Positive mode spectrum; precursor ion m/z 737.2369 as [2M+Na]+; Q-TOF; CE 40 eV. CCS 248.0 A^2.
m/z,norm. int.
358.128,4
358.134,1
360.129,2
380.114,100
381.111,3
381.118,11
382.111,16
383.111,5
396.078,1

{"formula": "C19H20ClN3O2"}
